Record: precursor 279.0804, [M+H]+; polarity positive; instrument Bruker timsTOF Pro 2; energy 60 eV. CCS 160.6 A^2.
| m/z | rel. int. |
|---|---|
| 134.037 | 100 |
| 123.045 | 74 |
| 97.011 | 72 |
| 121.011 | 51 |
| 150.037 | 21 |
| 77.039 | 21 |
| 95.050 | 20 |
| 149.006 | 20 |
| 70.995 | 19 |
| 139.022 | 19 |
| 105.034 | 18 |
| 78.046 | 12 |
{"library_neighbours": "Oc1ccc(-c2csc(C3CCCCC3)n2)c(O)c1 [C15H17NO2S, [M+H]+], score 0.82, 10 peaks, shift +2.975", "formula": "C13H14N2O3S", "fragments": "150.037 C8H8NS+, 97.011 C5H5S+, 77.039 C6H5+", "groups": "amide; phenol; benzene ring; thiazole", "smiles": "CC(=O)NCCc1nc(-c2ccc(O)cc2O)cs1", "name": "N-{2-[4-(2,4-dihydroxyphenyl)-1,3-thiazol-2-yl]ethyl}acetamide"}
